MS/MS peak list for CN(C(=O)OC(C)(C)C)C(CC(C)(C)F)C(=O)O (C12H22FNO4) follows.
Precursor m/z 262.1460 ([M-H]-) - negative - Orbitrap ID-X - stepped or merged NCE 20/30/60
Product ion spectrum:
m=57.034 i=179 "C3H5O-"; m=73.065 i=72 "C4H9O-"; m=96.081 i=223 "C6H10N-"; m=124.077 i=123 "C7H10NO-"; m=168.066 i=784 "C8H10NO3-"; m=188.072 i=1000 "C8H11FNO3-"; m=242.140 i=381 "C12H20NO4-"; m=262.146 i=360 "C12H21FNO4-"
